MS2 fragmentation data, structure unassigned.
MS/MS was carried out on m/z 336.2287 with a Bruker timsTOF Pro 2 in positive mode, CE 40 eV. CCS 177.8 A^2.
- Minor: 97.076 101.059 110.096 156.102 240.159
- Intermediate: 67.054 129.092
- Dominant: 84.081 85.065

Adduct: [M+H]+
Formula: C18H29N3O3
Smiles: CCc1nccn1C1CCCN(C(=O)C(C)OCC2CCCO2)C1
Name: 1-[3-(2-ethyl-1H-imidazol-1-yl)piperidin-1-yl]-2-[(oxolan-2-yl)methoxy]propan-1-one
